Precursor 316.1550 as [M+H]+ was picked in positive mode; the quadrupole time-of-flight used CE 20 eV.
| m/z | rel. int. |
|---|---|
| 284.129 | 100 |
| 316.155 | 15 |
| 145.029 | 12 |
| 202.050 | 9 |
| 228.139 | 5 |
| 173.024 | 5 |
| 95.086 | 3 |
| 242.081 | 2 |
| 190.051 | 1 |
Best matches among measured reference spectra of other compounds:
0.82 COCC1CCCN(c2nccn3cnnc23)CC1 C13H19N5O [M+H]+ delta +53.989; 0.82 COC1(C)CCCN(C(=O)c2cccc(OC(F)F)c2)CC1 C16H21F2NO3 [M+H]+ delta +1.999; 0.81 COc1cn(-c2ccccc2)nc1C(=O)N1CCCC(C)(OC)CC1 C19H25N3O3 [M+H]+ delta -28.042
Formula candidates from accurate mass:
C10H23ClFN5O3 (+1.2 ppm), C18H21NO4 (+2.1 ppm), C13H22ClN5O2 (+4.8 ppm), C16H20F3NO2 (+9.9 ppm); 35 CHNOPSFCl formulas within 10 ppm
Which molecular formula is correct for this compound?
C18H21NO4
Elemental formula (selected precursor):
C18H22NO4+
Canonical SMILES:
COC1CCN(C(=O)c2cc3ccccc3c(=O)o2)CC1(C)C
